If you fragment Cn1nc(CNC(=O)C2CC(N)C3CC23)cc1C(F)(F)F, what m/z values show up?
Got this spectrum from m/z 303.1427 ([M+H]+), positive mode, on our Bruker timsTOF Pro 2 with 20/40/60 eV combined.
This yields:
Large, over 30%: 163.049 [C6H6F3N2+]; 286.117 [C13H15F3N3O+]
Medium, 5 to 30%: 303.143 [C13H18F3N4O+]; 79.056; 206.055 [C7H7F3N3O+]; 180.075 [C6H9F3N3+]; 77.040
Small, up to 5%: 110.022
Collision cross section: 173.9
